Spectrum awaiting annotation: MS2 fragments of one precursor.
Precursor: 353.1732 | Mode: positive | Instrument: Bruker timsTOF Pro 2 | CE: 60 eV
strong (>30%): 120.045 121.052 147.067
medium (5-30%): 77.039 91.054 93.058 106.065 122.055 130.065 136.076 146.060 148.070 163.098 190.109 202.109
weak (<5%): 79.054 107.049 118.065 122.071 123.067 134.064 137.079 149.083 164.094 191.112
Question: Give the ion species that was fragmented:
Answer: [M+H]+
Question: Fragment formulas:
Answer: 202.109 C10H12N5+, 190.109 C9H12N5+, 147.067 C7H7N4+, 136.076 C8H10NO+, 130.065 C9H8N+, 120.045 C7H6NO+, 93.058 C6H7N+, 91.054 C7H7+
Question: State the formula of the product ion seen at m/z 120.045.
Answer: C7H6NO+
Question: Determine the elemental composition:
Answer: C18H20N6O2
Question: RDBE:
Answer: 12
Question: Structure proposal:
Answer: COc1ccccc1N1CCC(Nc2nc(C)nc3c2cnn3C)C1=O
